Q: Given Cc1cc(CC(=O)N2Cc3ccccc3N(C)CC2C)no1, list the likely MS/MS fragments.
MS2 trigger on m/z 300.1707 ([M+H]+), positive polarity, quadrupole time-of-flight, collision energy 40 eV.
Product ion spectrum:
96.0450/0.16 [C5H6NO+]
106.0656/0.04 [C7H8N+]
118.0653/0.05 [C8H8N+]
120.0809/0.10 [C8H10N+]
121.0889/0.10 [C8H11N+]
123.0556/1.00 [C6H7N2O+]
124.0396/0.09 [C6H6NO2+]
131.0730/0.04 [C9H9N+]
132.0810/0.09 [C9H10N+]
134.0969/0.16 [C9H12N+]
144.0811/0.26 [C10H10N+]
145.0889/0.94 [C10H11N+]
148.1125/0.11 [C10H14N+]
158.0964/0.06 [C11H12N+]
160.1124/0.76 [C11H14N+]
161.1096/0.20 [C10H13N2+]
176.1309/0.15 [C11H16N2+]
177.1383/0.07 [C11H17N2+]
181.0976/0.12 [C9H13N2O2+]
203.1186/0.05 [C12H15N2O+]
CCS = 166.5
